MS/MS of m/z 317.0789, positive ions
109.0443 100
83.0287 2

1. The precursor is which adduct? [M+H]+
2. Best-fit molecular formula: C13H17FN2O2S2
3. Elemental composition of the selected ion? C13H18FN2O2S2+
4. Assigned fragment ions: 109.0443 C7H6F+
5. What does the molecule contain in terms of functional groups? sulfonamide; thioether; benzene ring; aryl fluoride
6. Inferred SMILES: C(CC)S(=O)(=O)N1CCN=C1SCc1ccccc1F
7. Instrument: Orbitrap ID-X
8. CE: NCE 60
